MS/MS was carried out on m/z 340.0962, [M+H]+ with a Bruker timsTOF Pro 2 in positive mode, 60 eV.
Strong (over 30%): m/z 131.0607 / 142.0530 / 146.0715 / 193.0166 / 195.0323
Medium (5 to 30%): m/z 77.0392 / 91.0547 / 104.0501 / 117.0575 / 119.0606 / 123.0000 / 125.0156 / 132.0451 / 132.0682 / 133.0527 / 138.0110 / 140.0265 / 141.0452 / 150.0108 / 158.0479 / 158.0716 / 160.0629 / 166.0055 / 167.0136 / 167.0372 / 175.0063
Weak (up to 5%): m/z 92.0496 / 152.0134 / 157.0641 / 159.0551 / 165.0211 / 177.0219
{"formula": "C17H14ClN5O", "smiles": "O=C1NCc2c(Cl)ccc(NCc3ncnn3-c3ccccc3)c21"}
